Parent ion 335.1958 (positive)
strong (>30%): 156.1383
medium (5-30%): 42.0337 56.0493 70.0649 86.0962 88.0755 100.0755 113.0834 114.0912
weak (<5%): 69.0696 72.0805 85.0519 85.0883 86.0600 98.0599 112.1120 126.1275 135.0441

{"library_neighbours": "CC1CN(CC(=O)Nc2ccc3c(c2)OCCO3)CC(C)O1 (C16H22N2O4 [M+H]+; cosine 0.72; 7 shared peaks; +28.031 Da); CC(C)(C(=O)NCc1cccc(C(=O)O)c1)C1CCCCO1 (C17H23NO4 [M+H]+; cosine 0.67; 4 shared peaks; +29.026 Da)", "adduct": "[M+H]+", "neutral_mass": "334.1893", "formula": "C18H26N2O4", "fragments": "156.1383 C9H18NO+, 114.0912 C6H12NO+, 113.0834 C6H11NO+, 100.0755 C5H10NO+, 88.0755 C4H10NO+, 86.0962 C5H12N+, 70.0649 C4H8N+, 42.0337 C2H4N+", "diagnostic_ions": "100.0755 = methylene-morpholinium", "smiles": "CC(C)C1CN(C(C)C(=O)NCc2ccc(C(=O)O)cc2)CCO1", "instrument": "Orbitrap ID-X", "collision_energy": "NCE 60%"}
